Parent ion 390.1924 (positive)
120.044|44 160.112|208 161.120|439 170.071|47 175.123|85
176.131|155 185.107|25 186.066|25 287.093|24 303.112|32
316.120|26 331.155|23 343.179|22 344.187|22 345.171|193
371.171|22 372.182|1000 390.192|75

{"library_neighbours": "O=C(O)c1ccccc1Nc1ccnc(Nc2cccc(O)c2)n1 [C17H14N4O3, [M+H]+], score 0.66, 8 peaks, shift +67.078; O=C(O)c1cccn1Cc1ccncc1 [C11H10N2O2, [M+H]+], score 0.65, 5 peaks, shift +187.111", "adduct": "[M+H]+", "candidate_formulas": "C22H23N5O2 (-0.1 ppm), C18H28FNO7 (+0.4 ppm), C18H32Cl2F3N (-3.3 ppm), C10H26F2N9O3P (-3.4 ppm), C16H33F2NO3S2 (-4.8 ppm); 39 CHNOPSFCl formulas within 5 ppm", "formula": "C22H23N5O2", "fragments": "372.182 C22H22N5O+, 161.120 C11H15N+, 160.112 C11H14N+", "smiles": "O=C(O)c1ccccc1Nc1ccnc(Nc2ccc(N3CCCCC3)cc2)n1", "instrument": "Orbitrap ID-X", "collision_energy": "NCE 45"}
